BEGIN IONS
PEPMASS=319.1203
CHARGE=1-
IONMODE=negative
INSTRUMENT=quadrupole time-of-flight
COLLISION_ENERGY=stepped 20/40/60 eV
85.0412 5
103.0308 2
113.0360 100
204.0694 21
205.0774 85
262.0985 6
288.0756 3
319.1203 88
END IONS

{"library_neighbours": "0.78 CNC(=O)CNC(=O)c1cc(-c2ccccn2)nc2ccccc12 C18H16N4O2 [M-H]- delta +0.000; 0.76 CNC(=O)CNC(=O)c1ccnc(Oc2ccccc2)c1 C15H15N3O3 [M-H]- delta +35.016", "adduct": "[M-H]-", "formula": "C18H16N4O2", "smiles": "CNC(=O)CNC(=O)c1cc(-c2cccnc2)nc2ccccc12"}
